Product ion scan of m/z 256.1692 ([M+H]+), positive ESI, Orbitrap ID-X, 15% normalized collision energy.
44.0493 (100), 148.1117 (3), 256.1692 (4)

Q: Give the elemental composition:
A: C17H21NO
Q: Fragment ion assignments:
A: 148.1117 C10H14N+, 44.0493 C2H6N+
Q: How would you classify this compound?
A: Benzenoids / Phenol ethers
Q: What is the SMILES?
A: c1ccccc1C(CCNC)Oc1ccccc1C
Q: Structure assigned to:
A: Atomoxetine
